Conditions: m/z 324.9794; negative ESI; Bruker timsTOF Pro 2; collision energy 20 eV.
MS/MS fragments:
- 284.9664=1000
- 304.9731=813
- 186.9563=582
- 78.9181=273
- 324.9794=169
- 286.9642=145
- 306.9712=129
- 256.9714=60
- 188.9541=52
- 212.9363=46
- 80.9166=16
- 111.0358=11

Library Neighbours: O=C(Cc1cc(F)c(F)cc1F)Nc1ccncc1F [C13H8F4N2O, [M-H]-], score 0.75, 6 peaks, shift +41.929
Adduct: [M-H]-
Neutral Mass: 325.9866
Formula: C13H9BrF2N2O
Fragments: 304.9731 C13H7BrFN2O-; 284.9664 C13H6BrN2O-; 256.9714 C12H6BrN2-; 186.9563 C7H5BrF-; 78.9181 Br-
Diagnostic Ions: 78.9181 = bromide
Groups: amide, benzene ring, pyridine, aryl fluoride, aryl bromide
Smiles: O=C(Cc1cc(Br)ccc1F)Nc1ccncc1F
